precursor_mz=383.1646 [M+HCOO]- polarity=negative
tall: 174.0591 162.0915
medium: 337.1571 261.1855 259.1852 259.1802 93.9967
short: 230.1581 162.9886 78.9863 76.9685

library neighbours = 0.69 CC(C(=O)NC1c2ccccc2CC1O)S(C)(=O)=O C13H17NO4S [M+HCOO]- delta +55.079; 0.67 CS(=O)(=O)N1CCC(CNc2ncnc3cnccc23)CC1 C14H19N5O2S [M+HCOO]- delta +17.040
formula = C17H26N2O3S
smiles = CC(Cc1ccccc1)C(=O)NCC1CCN(S(C)(=O)=O)CC1
instrument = Bruker timsTOF Pro 2
collision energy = 40 eV
ccs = 191.0
